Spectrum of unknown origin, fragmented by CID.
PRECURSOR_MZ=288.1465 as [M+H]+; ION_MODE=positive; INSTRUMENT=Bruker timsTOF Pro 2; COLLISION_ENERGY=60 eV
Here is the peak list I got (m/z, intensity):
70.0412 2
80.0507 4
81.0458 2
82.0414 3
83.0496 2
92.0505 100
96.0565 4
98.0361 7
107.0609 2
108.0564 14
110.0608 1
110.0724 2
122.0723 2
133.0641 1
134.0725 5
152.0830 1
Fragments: 134.0725 C7H8N3+, 108.0564 C5H6N3+, 98.0361 C3H4N3O+, 96.0565 C4H6N3+, 92.0505 C6H6N+
Formula: C14H17N5O2
Rdbe: 9
Groups: amide; pyridine
Smiles: Cc1cccnc1C(=O)NCC1CCC(c2ncn[nH]2)O1
